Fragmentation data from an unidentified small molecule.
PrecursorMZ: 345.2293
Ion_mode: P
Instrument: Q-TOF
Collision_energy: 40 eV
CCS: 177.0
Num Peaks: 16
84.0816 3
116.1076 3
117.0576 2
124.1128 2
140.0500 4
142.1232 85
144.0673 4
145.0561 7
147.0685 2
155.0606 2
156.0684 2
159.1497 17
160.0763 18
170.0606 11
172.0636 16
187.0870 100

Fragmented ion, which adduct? [M+H]+
Mass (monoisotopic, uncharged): 344.2212
Precursor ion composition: C19H29N4O2+
Exercise: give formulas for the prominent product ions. 187.0870 C11H11N2O+; 172.0636 C10H8N2O+; 170.0606 C11H8NO+; 159.1497 C8H19N2O+; 142.1232 C8H16NO+
Formula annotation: C19H28N4O2
How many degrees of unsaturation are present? 8
Top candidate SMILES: COc1ccc(-c2n[nH]cc2CNCCN2CC(C)OC(C)C2)cc1
